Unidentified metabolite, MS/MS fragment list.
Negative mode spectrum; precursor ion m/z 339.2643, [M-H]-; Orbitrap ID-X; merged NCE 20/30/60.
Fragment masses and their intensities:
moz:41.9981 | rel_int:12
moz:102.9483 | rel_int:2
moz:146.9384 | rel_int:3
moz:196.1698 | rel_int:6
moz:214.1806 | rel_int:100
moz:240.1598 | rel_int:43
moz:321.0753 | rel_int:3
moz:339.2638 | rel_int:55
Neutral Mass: 340.2726
Precursor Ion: C19H35N2O3-
Fragments: 240.1598 C13H22NO3-; 214.1806 C12H24NO2-; 196.1698 C12H22NO-; 41.9981 CNO-
Formula: C19H36N2O3
Rdbe: 3
Groups: carboxylic acid; urea; long alkyl chain
Smiles: O=C(O)CCCCCCCCCCCNC(=O)NC1CCCCC1
Name: CUDA
